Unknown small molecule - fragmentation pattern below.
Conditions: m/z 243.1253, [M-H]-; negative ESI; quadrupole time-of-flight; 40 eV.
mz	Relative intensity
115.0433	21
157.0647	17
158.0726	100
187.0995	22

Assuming [M-H]-, what neutral mass results? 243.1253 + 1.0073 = 244.1326 Da.
9 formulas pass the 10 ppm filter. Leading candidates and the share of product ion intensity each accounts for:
C13H16N4O +0.7 ppm, 100%
C8H16F4N4 +6.0 ppm, 87%
C11H21N2O2P -6.1 ppm, 89%
Formula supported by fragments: C13H16N4O, +0.7 ppm, RDBE 8.
Product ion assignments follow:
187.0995 C10H11N4-, loss of C3H4O
158.0726 C9H8N3-, loss of C4H7NO
Putative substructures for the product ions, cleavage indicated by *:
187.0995 *NCCc1nc(-c2ccccc2)n[nH]1
158.0726 *Cc1nc(-c2ccccc2)n[nH]1
The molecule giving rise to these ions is C(Cc1nc(-c2ccccc2)n[nH]1)NC(=O)CC (C13H16N4O).
